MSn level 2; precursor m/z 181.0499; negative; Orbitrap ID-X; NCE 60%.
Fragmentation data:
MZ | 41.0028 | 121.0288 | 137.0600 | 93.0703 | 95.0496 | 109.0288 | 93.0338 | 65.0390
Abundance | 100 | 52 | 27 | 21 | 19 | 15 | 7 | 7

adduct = [M-H]-
formula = C9H10O4
smiles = O=C(O)CCc1ccc(O)cc1O
